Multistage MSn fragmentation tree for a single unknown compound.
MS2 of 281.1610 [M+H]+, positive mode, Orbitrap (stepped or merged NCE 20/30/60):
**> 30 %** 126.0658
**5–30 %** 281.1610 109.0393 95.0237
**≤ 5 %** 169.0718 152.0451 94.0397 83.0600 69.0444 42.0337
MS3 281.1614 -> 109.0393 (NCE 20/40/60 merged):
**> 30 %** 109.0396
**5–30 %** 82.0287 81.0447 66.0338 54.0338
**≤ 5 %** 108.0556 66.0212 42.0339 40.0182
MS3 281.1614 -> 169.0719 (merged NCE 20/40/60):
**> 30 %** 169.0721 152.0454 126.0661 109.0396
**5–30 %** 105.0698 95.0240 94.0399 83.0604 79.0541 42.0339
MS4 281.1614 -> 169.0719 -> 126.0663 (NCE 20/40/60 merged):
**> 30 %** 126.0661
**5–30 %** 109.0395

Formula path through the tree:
C13H21N4O3+ -(C8H16N2O2)-> C5H5N2O+
C13H21N4O3+ -(C7H12O)-> C6H9N4O2+ -(CHNO)-> C5H8N3O+
Question: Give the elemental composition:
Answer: C13H20N4O3
Question: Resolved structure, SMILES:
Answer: COc1nccc(NC(=O)NC2CCOC(C)(C)C2)n1
